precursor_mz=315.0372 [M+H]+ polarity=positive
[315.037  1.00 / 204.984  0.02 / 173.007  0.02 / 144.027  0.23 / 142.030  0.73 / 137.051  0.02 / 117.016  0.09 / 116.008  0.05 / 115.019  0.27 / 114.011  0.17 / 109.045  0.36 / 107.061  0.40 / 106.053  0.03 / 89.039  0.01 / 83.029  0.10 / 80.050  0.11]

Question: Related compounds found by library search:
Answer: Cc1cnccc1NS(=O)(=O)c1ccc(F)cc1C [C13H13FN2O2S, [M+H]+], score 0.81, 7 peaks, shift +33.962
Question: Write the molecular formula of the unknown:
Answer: C13H12ClFN2O2S
Question: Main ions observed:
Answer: 114.011 C5H5ClN+; 109.045 C7H6F+; 107.061 C6H7N2+
Question: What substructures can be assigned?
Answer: sulfonamide, benzene ring, pyridine, aryl fluoride, aryl chloride
Question: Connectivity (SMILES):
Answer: Cc1cc(S(=O)(=O)Nc2ccnc(C)c2Cl)ccc1F
Question: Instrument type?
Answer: Bruker timsTOF Pro 2
Question: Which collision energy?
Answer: stepped 20/40/60 eV
Question: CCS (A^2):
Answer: 169.0
